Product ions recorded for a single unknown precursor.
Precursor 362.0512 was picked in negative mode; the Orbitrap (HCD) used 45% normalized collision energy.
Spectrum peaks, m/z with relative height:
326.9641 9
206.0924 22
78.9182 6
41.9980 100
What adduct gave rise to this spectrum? [M-H]-. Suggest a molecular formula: C16H18BrN3O2. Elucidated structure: CC(C)CN1CC2=C(C1=O)C(c1ccc(Br)cc1)NC(=O)N2.
